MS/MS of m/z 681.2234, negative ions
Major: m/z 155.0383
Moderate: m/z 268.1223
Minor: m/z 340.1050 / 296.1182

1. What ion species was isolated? [2M-H]-
2. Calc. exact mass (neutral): 341.1142
3. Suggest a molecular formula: C15H20ClN3O4
4. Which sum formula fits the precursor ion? C30H39Cl2N6O8-
5. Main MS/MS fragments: 268.1223 C13H19ClN3O-; 155.0383 C7H8ClN2-
6. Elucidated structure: CC(C)c1ncc(Cl)c(C(=O)N(CC(=O)O)C2CCOCC2)n1
7. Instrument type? Bruker timsTOF Pro 2
8. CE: 60 eV
9. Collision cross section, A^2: 253.5
